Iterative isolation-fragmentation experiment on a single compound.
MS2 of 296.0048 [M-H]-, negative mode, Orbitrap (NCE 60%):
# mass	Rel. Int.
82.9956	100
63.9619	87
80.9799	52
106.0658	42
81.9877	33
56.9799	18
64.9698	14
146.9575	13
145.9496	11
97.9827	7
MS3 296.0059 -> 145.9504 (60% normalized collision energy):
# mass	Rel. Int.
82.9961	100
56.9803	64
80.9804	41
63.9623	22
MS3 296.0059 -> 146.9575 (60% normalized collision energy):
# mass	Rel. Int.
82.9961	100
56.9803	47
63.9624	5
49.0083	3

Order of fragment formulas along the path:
C12H10NO4S2- -(C8H8NO2)-> C4H2O2S2-
C12H10NO4S2- -(C8H7NO2)-> C4H3O2S2-
1. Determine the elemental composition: C12H11NO4S2
2. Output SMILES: O=C(O)c1cc(S(=O)(=O)N(C)c2ccccc2)cs1
